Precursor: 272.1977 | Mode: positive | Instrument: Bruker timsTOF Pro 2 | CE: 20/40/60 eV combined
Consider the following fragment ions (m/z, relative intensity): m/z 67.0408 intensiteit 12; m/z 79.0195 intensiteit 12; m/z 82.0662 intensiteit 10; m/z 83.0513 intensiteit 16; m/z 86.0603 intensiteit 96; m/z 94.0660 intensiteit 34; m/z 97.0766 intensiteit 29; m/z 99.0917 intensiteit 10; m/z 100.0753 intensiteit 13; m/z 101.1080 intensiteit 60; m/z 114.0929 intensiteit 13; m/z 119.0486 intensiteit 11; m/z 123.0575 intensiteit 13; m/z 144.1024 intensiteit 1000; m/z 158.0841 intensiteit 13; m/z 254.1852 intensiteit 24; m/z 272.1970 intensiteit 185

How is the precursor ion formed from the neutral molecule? [M+H]+
Which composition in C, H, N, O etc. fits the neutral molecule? C13H25N3O3
Can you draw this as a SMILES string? COC1CC(CO)N(CC(=O)N2CCN(C)CC2)C1
